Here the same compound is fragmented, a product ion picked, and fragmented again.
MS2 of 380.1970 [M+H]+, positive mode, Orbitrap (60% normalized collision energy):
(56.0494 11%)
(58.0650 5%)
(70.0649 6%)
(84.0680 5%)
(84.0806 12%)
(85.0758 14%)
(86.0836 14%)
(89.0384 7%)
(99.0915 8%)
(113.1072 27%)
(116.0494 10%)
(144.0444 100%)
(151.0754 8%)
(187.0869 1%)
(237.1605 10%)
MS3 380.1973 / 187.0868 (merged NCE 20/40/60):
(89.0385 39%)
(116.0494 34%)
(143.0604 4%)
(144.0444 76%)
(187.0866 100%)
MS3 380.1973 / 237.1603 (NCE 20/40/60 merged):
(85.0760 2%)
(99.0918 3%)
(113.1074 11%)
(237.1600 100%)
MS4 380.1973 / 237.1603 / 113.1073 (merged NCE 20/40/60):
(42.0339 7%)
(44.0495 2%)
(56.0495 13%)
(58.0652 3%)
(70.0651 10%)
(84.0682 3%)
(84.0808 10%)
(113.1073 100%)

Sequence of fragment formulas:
C22H26N3O3+, minus C11H15NO2 gives C11H11N2O+
C22H26N3O3+, minus C9H5NO gives C13H21N2O2+, minus C7H8O2 gives C6H13N2+
1. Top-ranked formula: C22H25N3O3
2. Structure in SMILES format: COc1ccc(OCCN2CCN(C(=O)c3cc4ccccc4[nH]3)CC2)cc1
